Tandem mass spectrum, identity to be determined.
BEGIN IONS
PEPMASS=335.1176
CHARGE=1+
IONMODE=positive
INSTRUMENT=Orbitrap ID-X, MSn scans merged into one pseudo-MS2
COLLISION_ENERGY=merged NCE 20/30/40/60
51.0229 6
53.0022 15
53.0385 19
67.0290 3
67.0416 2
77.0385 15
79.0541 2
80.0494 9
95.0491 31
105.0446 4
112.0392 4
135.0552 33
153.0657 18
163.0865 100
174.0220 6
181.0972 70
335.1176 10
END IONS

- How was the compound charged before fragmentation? [M+H]+
- Write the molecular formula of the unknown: C15H18N4O3S
- Detected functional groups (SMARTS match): amide; sulfone; pyridine; pyrazole
- Please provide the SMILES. CCn1nc(C(=O)Nc2ccnc(S(C)(=O)=O)c2)cc1C1CC1
